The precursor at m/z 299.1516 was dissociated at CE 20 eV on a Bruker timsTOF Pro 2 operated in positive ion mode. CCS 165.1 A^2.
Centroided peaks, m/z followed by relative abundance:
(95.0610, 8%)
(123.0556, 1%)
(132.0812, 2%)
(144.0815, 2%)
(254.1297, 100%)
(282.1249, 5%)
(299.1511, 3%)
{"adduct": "[M+H-H2O]+", "neutral_losses": "H3N (ammonia) to 282.1249, CH3NO (formamide (or NH3 + CO)) to 254.1297", "formula": "C16H20N4O3", "smiles": "N#Cc1cccc(NC(=O)CN2CCCC(O)(CC(N)=O)C2)c1"}
